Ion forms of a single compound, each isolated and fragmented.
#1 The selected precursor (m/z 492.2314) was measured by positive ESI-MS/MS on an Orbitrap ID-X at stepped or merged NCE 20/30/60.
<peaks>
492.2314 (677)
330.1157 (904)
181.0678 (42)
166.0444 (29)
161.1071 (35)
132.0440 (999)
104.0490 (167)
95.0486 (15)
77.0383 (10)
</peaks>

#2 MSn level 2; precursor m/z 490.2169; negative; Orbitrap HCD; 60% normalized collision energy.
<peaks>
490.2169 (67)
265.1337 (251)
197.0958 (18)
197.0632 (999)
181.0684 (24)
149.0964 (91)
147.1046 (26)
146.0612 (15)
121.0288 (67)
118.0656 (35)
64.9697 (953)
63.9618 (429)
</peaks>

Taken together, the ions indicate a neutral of 491.2241 from 492.2314 as [M+H]+, 491.2242 from 490.2169 as [M-H]-.
Question: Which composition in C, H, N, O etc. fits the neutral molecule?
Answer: C28H33N3O3S
Question: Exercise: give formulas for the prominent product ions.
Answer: from the [M-H]- precursor, 265.1337 C17H17N2O-; 197.0632 C10H13O2S-; 118.0656 C8H8N-; 64.9697 HO2S-; 63.9618 O2S-
Question: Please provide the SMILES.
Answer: CC(C)(C)c1ccc(S(=O)(=O)NCc2ccc(C(=O)N3CCN(c4ccccc4)CC3)cc2)cc1
